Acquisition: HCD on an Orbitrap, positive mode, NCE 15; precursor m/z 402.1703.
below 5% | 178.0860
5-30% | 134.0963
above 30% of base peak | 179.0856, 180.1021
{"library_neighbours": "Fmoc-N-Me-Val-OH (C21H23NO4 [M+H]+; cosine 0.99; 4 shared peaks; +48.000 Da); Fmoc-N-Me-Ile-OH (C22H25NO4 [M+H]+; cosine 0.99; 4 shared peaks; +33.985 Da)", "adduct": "[M+H]+", "candidate_formulas": "C25H23NO4 (+0.8 ppm), C16H33FNO3PS2 (+1.7 ppm), C11H25F5N5O3P (+3.8 ppm), C20H32ClNOS2 (+4.1 ppm); 53 CHNOPSFCl formulas within 5 ppm", "formula": "C25H23NO4", "fragments": "180.1021 C10H14NO2+; 179.0856 C14H11+; 134.0963 C9H12N+", "smiles": "CN(C(=O)OCC1c2ccccc2-c2ccccc21)C(Cc1ccccc1)C(=O)O"}
